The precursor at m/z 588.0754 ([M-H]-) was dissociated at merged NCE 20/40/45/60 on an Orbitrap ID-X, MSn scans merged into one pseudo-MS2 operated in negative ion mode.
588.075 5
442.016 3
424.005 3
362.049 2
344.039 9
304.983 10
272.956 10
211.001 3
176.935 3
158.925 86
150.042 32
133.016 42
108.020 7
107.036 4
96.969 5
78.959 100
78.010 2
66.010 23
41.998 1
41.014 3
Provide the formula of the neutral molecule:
C16H25N5O15P2
Identify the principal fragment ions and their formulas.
158.925 HO6P2-; 133.016 C5HN4O-; 78.959 O3P-
Neutral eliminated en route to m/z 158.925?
C16H23N5O9
Does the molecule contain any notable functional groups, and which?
alcohol; phosphate; imidazole; pyrimidine
Name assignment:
GDP-L-fucose
Any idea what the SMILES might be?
CC1OC(OP(=O)(O)OP(=O)(O)OCC2OC(n3cnc4c(=O)nc(N)[nH]c43)C(O)C2O)C(O)C(O)C1O
Organism(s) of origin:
Homo sapiens
